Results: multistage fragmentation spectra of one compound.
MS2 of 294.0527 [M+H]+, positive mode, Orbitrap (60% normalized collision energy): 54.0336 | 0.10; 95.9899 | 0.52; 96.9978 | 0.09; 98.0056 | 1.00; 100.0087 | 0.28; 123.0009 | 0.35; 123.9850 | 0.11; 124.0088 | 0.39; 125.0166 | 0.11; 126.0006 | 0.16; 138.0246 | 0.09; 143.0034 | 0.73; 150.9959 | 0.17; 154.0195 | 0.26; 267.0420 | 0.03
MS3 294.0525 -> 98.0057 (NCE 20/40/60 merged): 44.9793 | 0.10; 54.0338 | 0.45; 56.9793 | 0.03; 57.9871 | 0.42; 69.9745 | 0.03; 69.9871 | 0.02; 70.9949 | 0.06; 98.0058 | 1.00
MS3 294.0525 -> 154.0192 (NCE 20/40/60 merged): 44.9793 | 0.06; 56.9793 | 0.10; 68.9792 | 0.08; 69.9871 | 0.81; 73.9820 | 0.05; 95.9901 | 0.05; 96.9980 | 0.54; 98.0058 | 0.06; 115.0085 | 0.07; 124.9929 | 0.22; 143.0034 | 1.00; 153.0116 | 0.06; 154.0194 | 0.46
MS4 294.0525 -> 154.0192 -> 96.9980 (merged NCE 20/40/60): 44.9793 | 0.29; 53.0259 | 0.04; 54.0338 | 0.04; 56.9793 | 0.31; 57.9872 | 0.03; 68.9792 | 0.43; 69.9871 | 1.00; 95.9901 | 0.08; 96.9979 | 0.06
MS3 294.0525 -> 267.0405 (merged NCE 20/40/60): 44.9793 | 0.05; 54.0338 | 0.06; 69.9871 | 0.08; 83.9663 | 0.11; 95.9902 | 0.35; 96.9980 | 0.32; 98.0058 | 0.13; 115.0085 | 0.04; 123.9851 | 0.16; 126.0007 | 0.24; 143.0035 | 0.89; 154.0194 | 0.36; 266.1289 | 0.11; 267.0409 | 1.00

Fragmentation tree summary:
C10H11F3N3O2S+ -(CHN)-> C9H10F3N2O2S+
Deduce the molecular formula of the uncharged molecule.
C10H10F3N3O2S
Tentative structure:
c1ncn2c(C(=O)NCC(C)(O)C(F)(F)F)csc12
